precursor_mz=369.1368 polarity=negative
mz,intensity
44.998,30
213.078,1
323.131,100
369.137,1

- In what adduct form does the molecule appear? [M+HCOO]-
- Candidate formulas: C18H17FN4O (-0.1 ppm), C10H18F6N4O (+0.4 ppm), C10H19ClF2N8 (-1.0 ppm); 22 CHNOPSFCl formulas within 5 ppm
- Determine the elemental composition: C18H17FN4O
- Identify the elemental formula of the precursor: C19H18FN4O3-
- Propose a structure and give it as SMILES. C(NC(=O)Cc1ccc(F)cc1)c1cncc(-c2ccnn2C)c1
- Instrument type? Orbitrap ID-X
- Energy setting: 15% (normalized)
